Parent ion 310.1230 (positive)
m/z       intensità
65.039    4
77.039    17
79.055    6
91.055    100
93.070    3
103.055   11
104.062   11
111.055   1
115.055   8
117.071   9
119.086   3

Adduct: [M+H]+
Candidate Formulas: C14H19N3O3S (+3.3 ppm), C14H19F4NS (-5.5 ppm), C13H22Cl2FN3 (-5.7 ppm), C16H20ClNO3 (+8.3 ppm); 39 CHNOPSFCl formulas within 10 ppm
Formula: C14H19N3O3S
Diagnostic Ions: 91.055 = benzyl/tropylium; 77.039 = phenyl
Smiles: Cc1noc(CCNS(=O)(=O)c2ccc(C(C)C)cc2)n1
Instrument: Bruker timsTOF Pro 2
Collision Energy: 60 eV
Ccs: 173.9
